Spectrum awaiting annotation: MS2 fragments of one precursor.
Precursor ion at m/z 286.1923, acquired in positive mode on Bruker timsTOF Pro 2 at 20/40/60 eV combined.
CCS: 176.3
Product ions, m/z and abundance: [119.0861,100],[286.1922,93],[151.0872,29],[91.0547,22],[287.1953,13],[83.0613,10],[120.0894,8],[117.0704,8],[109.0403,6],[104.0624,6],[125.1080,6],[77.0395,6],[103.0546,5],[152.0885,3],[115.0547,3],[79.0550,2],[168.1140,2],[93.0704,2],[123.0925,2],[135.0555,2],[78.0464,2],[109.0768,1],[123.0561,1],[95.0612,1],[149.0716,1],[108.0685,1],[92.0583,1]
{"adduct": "[M+H]+", "formula": "C17H23N3O", "name": "N-[(2,4-dimethylphenyl)methyl]-3-methyl-5-(propan-2-yl)-1H-pyrazole-4-carboxamide", "smiles": "Cc1ccc(CNC(=O)c2c(C)n[nH]c2C(C)C)c(C)c1"}
